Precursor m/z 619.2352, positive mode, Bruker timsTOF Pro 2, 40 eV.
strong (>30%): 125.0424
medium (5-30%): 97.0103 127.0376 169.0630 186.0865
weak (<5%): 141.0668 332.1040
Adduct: [2M+H]+
Neutral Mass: 309.1147
Formula: C14H19N3O3S
Rdbe: 7
Name: N-(prop-2-en-1-yl)-N'-({[1-(thiophen-2-yl)propyl]carbamoyl}methyl)ethanediamide
Smiles: C=CCNC(=O)C(=O)NCC(=O)NC(CC)c1cccs1
